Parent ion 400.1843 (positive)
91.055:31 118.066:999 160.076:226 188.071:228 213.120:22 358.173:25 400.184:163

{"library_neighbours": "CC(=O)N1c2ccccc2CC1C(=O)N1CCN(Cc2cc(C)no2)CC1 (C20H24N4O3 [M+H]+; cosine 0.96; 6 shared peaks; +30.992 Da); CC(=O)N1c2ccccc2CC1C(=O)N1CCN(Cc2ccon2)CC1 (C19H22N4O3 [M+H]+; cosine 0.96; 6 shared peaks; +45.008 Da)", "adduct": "[M+H]+", "formula": "C22H23F2N3O2", "fragments": "188.071 C11H10NO2+, 160.076 C10H10NO+, 118.066 C8H8N+, 91.055 C7H7+", "groups": "amide; aniline nitrogen; benzene ring; aryl fluoride", "smiles": "CC(=O)N1c2ccccc2CC1C(=O)N1CCCN(c2ccc(F)c(F)c2)CC1", "instrument": "Bruker timsTOF Pro 2", "collision_energy": "stepped 20/40/60 eV", "ccs": "188.8"}
